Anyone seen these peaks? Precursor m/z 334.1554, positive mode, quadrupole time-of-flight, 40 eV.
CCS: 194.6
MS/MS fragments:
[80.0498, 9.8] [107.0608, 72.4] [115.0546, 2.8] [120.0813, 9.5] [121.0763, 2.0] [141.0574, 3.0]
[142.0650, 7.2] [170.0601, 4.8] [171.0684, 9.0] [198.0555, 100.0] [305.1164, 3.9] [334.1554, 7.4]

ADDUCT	[M+H]+
FORMULA	C20H19N3O2
RDBE	13
SMILES	CCC(NC(=O)c1ccc(Oc2cccnc2)cc1)c1ccncc1
NAME	4-(pyridin-3-yloxy)-N-[1-(pyridin-4-yl)propyl]benzamide
